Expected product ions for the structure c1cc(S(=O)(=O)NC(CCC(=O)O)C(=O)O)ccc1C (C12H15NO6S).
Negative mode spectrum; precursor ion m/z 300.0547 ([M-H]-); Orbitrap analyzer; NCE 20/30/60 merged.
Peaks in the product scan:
54.0342 57 C3H4N-
63.9617 367 O2S-
91.0544 116 C7H7-
98.0238 84 C4H4NO2-
100.0395 999 C4H6NO2-
106.0653 176
144.0291 527 C5H6NO4-
155.0159 806 C7H7O2S-
170.0267 317 C7H8NO2S-
256.0631 41 C11H14NO4S-
282.0423 39 C12H12NO5S-
300.0528 222 C12H14NO6S-
